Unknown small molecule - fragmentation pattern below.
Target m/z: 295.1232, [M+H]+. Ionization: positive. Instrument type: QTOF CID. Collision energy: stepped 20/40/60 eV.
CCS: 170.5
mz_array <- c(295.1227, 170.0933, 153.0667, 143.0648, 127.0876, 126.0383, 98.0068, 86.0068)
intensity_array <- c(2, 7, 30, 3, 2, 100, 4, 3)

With [M+H]+ as the ion type, we get M = 295.1232 - 1.0073 = 294.1159.
32 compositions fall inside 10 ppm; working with C13H18N4O2S (+3.0 ppm; RDBE 7).
Proposed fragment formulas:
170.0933 C7H12N3O2+, loss of C6H7NS
153.0667 C7H9N2O2+, loss of C6H10N2S
143.0648 C6H11N2S+, loss of C7H8N2O2
126.0383 C6H8NS+, loss of C7H11N3O2
86.0068 C3H4NS+, loss of C10H15N3O2
Substructure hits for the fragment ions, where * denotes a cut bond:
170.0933 *NC(=O)Nc1cc(C(C)C)on1
153.0667 *C(=O)Nc1cc(C(C)C)on1
143.0648 *NC(C)(C)c1nccs1
126.0383 *C(C)(C)c1nccs1
Output: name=3-[5-(propan-2-yl)-1,2-oxazol-3-yl]-1-[2-(1,3-thiazol-2-yl)propan-2-yl]urea; formula=C13H18N4O2S; smiles=CC(C)c1cc(NC(=O)NC(C)(C)c2nccs2)no1
